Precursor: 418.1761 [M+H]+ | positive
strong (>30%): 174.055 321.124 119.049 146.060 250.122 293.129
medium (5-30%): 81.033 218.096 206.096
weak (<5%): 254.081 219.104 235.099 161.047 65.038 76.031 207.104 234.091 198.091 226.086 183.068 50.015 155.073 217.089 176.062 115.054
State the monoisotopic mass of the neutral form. 417.1689
Give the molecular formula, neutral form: C24H23N3O4
Write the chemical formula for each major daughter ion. 321.124 C19H17N2O3+; 293.129 C18H17N2O2+; 254.081 C15H12NO3+; 174.055 C10H8NO2+; 161.047 C9H7NO2+; 146.060 C9H8NO+; 81.033 C5H5O+; 65.038 C5H5+
Please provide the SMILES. C(=O)(NC(Cc1ccccc1)C(=O)NCc1ccco1)c1cc2ccc(OC)cc2[nH]1
Instrument: Orbitrap ID-X, MSn scans merged into one pseudo-MS2
Collision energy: stepped or merged NCE 15/20/40/60
